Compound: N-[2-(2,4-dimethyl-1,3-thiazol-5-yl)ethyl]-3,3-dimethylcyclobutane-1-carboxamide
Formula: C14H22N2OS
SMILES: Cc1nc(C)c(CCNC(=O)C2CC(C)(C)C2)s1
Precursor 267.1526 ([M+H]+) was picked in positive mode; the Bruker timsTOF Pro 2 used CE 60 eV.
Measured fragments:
65.038 0.41 <C5H5+>, 70.995 0.23, 85.010 0.13, 97.011 0.21 <C5H5S+>,
99.027 0.51, 126.038 0.88 <C6H8NS+>, 127.045 0.78 <C6H9NS+>, 140.053 1.00 <C7H10NS+>
CCS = 164.4
